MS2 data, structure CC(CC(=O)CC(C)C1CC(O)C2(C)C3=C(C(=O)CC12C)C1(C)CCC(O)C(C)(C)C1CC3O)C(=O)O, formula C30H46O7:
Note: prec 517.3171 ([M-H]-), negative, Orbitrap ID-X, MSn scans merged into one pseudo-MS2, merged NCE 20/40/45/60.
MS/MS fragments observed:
# medium
79.0547,149.0964,151.1123,162.0677,163.0758,195.1022,197.1174,235.1693,249.1487,287.2011,302.1879,499.3062
# large
287.1649,301.1805,303.1962,517.3170
